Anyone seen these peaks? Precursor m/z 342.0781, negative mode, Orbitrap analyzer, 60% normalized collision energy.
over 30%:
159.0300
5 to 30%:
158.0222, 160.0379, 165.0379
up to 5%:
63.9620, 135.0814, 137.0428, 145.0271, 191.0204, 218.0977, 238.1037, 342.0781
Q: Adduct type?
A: [M-H]-
Q: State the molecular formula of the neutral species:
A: C16H16F3NO2S
Q: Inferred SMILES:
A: Cc1cc(C)c(S(=O)(=O)Nc2cccc(C(F)(F)F)c2)c(C)c1
Q: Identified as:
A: m-3M3FBS
